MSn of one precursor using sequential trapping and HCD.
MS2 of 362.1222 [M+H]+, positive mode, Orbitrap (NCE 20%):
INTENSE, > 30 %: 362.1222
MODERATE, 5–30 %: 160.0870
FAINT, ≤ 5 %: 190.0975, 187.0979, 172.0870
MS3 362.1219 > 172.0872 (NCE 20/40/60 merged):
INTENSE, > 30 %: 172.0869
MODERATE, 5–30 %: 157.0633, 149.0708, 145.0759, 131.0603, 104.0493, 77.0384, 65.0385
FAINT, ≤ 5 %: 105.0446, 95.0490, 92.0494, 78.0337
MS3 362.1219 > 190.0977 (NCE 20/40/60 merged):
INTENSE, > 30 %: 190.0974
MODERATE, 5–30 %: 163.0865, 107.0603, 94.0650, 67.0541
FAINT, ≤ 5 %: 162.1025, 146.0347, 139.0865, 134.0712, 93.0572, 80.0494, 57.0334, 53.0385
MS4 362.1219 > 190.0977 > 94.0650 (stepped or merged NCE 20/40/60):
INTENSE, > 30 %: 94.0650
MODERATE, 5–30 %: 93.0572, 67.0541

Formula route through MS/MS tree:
C17H15F3N5O+ -(C7H5F3N2O)-> C10H10N3+
FORMULA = C17H14F3N5O
SMILES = Cc1cc2ncc3c(n2n1)CCN(C(=O)c1ccc(C(F)(F)F)nc1)C3
